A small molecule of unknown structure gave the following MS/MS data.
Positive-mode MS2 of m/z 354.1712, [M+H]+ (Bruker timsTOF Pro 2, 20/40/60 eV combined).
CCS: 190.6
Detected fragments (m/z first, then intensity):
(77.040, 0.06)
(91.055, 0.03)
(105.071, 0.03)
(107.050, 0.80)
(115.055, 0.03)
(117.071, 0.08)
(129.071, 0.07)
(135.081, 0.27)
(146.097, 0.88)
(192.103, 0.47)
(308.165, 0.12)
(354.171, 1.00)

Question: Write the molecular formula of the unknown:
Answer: C21H23NO4
Question: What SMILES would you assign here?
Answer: CCOc1ccc(CC(=O)N2CCC(C(=O)O)(c3ccccc3)C2)cc1
